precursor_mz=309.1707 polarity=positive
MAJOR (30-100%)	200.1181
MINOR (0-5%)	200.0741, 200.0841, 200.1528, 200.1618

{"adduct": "[M+H]+", "formula": "C18H20N4O", "smiles": "Cc1cnccc1OCC1CCN(c2cccnc2C#N)CC1", "name": "3-(4-{[(3-methylpyridin-4-yl)oxy]methyl}piperidin-1-yl)pyridine-2-carbonitrile", "instrument": "Orbitrap ID-X", "collision_energy": "NCE 20%"}
